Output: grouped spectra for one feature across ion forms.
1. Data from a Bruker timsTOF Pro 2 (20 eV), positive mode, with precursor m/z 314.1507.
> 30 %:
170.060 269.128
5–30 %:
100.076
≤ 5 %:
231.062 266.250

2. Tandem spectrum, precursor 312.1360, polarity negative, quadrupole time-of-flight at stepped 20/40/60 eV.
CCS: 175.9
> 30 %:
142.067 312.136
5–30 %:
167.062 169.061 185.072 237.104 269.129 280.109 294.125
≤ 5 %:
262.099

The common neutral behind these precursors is 313.1434 from 314.1507 as [M+H]+, 313.1433 from 312.1360 as [M-H]-.
{"formula": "C17H19N3O3", "fragments": "from the [M-H]- precursor, 294.125 C17H16N3O2-; 237.104 C15H13N2O-; 185.072 C11H9N2O-; 167.062 C11H7N2-; 142.067 C10H8N-", "smiles": "COC1CC(C(N)=O)N(C(=O)c2ccc(-c3ccccc3)[nH]2)C1", "name": "(2S,4S)-4-methoxy-1-(5-phenyl-1H-pyrrole-2-carbonyl)pyrrolidine-2-carboxamide"}
